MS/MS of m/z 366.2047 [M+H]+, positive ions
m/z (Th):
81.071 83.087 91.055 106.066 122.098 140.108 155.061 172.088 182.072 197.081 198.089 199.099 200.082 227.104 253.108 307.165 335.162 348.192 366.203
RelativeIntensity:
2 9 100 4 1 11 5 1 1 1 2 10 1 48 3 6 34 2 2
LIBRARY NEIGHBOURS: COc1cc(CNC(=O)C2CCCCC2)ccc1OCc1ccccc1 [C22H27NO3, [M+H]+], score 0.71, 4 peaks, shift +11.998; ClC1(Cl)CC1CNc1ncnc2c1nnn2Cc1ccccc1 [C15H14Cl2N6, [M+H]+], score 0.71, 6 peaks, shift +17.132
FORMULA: C19H23N7O
SMILES: CNC(=O)C1CCC(Nc2ncnc3c2nnn3Cc2ccccc2)CC1
INSTRUMENT: Bruker timsTOF Pro 2
COLLISION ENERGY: 40 eV
CCS: 193.0
